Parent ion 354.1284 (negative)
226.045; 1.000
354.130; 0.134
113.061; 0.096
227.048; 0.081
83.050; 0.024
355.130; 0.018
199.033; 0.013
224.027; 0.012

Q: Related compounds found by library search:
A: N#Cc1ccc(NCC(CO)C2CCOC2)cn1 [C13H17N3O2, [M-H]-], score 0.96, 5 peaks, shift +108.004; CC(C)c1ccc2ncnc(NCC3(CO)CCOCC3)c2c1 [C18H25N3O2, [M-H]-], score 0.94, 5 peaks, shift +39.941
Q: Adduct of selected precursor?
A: [M-H]-
Q: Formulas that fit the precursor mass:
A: C19H21N3O2S (+0.6 ppm), C15H24ClF2NO4 (-1.5 ppm), C16H22FN3O3S (-2.6 ppm), C21H19F2NO2 (-7.6 ppm), C14H19ClFN7O (+9.3 ppm); 70 CHNOPSFCl formulas within 10 ppm
Q: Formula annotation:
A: C19H21N3O2S
Q: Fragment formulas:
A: 226.045 C12H8N3S-, 113.061 C6H9O2-
Q: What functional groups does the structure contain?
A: alcohol; benzene ring; thiophene; pyrimidine
Q: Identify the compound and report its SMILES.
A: OCC1(CNc2ncnc3scc(-c4ccccc4)c23)CCOCC1
Q: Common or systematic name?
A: {4-[({5-phenylthieno[2,3-d]pyrimidin-4-yl}amino)methyl]oxan-4-yl}methanol
Q: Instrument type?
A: Bruker timsTOF Pro 2
Q: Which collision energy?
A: 40 eV
Q: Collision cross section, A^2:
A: 181.6
